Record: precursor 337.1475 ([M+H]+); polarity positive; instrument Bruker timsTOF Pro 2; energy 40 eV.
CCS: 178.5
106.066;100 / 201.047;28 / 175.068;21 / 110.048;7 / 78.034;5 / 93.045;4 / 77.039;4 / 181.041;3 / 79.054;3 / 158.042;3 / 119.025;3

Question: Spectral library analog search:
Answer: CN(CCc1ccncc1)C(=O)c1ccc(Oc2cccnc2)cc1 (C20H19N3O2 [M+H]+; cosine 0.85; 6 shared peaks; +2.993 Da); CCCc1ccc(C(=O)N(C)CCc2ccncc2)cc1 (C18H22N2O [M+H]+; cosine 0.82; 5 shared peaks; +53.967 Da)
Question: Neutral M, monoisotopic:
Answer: 336.1398
Question: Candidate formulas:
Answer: C16H18F2N4O2 (+1.3 ppm), C10H20N6O7 (+2.6 ppm), C8H22F2N6O4S (+3.3 ppm), C10H20F4N4O4 (-5.5 ppm); 57 CHNOPSFCl formulas within 10 ppm
Question: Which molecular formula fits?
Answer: C16H18F2N4O2
Question: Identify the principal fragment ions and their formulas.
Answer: 201.047 C8H7F2N2O2+; 181.041 C8H6FN2O2+; 175.068 C7H9F2N2O+; 78.034 C5H4N+; 77.039 C6H5+
Question: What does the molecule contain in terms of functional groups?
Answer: urea, pyridine
Question: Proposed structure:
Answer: c1(C(C)N(C)C(=O)Nc2cccc(OCC(F)F)n2)cccnc1
